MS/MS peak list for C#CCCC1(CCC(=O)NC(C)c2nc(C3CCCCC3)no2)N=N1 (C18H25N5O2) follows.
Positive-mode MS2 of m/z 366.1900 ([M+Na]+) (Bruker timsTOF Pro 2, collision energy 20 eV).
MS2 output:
136.0503:5 185.0695:9 186.0886:4 214.0851:17 256.1061:54 338.1840:100 366.1939:12
